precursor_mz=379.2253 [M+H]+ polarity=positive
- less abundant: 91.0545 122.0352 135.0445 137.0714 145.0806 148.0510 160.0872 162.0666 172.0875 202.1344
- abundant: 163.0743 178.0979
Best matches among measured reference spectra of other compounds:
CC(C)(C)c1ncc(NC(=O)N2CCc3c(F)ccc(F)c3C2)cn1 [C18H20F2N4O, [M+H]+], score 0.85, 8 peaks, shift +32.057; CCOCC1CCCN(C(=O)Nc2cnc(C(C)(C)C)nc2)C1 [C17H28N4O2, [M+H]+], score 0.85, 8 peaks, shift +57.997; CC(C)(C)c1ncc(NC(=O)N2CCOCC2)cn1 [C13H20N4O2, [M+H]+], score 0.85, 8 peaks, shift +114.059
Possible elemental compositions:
C21H26N6O (+3.2 ppm), C21H34N2S2 (+4.4 ppm), C17H32ClFN4O2 (-4.6 ppm); 44 CHNOPSFCl formulas within 10 ppm
From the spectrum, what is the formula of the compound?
C21H26N6O
Main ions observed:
202.1344 C12H16N3+; 178.0979 C9H12N3O+; 162.0666 C8H8N3O+; 160.0872 C9H10N3+; 122.0352 C5H4N3O+; 91.0545 C7H7+
What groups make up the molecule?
amide, benzene ring, pyrimidine
What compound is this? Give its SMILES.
Cc1nc(C(=O)Nc2cnc(C(C)(C)C)nc2)nn1-c1ccccc1C(C)C
Name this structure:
N-(2-tert-butylpyrimidin-5-yl)-5-methyl-1-[2-(propan-2-yl)phenyl]-1H-1,2,4-triazole-3-carboxamide
MS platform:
Bruker timsTOF Pro 2
Energy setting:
60 eV
Collision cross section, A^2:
208.8
